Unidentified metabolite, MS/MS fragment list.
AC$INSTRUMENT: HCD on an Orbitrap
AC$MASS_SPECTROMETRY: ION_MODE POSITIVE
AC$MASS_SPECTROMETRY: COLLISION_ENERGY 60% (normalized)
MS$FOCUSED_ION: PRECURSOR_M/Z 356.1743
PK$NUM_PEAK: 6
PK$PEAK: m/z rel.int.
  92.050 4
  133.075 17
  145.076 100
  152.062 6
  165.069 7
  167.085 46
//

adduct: [M+H]+
neutral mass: 355.1685
precursor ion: C23H22N3O+
fragments: 167.085 C13H11+, 165.069 C13H9+, 145.076 C9H9N2+, 133.075 C8H9N2+
formula: C23H21N3O
rdbe: 15
groups: amide, benzene ring, imidazole
smiles: O=C(NCCc1nc2ccccc2[nH]1)C(c1ccccc1)c1ccccc1
